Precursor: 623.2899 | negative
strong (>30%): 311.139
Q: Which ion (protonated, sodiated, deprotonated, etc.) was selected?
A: [2M-H]-
Q: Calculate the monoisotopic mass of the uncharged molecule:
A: 312.1474
Q: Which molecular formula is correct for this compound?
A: C18H20N2O3
Q: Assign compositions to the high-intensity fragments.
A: 311.139 C18H19N2O3-
Q: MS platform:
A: Bruker timsTOF Pro 2
Q: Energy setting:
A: 20 eV
Q: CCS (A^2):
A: 244.8
